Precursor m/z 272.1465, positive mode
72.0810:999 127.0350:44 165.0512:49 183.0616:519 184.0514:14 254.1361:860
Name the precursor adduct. [M+H]+. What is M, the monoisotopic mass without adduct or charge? 271.1384. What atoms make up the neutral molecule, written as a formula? C14H19F2NO2. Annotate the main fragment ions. 254.1361 C14H18F2NO+, 183.0616 C10H9F2O+, 72.0810 C4H10N+. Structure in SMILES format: c1cc(CCCC(=O)NCC(C)(C)O)cc(F)c1F. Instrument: Bruker timsTOF Pro 2. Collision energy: 20 eV. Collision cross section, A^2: 157.3.
